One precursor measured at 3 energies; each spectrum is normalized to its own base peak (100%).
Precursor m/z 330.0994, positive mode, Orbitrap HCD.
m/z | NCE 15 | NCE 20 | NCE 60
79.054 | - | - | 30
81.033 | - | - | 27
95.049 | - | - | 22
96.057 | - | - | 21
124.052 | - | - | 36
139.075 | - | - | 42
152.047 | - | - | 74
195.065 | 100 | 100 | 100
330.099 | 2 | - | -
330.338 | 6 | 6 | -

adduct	[M+H]+
fragments	195.065 C10H11O4+, 152.047 C8H8O3+, 139.075 C8H11O2+, 124.052 C7H8O2+, 81.033 C5H5O+
formula	C14H19NO6S
smiles	COc1cc(C(=O)NC2CCS(=O)(=O)C2)cc(OC)c1OC
